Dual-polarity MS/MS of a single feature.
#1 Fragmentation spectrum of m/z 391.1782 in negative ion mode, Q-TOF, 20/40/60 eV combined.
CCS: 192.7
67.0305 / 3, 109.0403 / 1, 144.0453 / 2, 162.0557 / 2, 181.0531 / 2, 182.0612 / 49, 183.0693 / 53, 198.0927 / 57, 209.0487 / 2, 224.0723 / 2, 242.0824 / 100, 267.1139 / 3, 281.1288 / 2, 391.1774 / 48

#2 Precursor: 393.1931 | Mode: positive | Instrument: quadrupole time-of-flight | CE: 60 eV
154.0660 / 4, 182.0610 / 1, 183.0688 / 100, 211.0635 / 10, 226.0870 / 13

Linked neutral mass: 392.1855 from 391.1782 as [M-H]-, 392.1858 from 393.1931 as [M+H]+
Candidate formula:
C22H24N4O3
Fragmentation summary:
from the [M+H]+ precursor, 226.0870 C14H12NO2+; 154.0660 C11H8N+
Enter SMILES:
COc1cccc(Nc2ccccc2C(=O)N2CCOC(Cn3cccn3)C2)c1
